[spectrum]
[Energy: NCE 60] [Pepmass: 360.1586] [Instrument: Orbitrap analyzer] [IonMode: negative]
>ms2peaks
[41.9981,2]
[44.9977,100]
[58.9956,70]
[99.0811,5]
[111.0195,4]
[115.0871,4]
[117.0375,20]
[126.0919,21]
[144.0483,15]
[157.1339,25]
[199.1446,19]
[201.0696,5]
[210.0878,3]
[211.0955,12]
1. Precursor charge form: [M+HCOO]-
2. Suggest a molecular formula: C14H25N3O3S
3. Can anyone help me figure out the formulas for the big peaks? 211.0955 C9H13N3O3-; 201.0696 C8H13N2O2S-; 199.1446 C10H19N2O2-; 157.1339 C8H17N2O-; 144.0483 C6H10NOS-; 126.0919 C7H12NO-; 99.0811 C6H11O-; 58.9956 C2H3S-
4. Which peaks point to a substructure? 41.9981 = cyanate
5. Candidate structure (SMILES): O=C(N1CSCC1C(=O)NCCCNC(C)=O)C(C)(C)C
